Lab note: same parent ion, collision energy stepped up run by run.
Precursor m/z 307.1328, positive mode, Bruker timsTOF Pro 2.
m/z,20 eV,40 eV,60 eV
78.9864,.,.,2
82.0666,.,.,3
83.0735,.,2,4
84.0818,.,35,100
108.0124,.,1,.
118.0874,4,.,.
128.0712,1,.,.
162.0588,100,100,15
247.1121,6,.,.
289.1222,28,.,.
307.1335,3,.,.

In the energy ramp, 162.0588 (C6H12NO2S+) starts as the base peak and 84.0818 (C5H10N+) ends as it.
Q: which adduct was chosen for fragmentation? [M+H]+. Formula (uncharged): C12H22N2O5S. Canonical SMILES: CCN(CCC(=O)O)C(=O)C1CCCCN1S(C)(=O)=O.
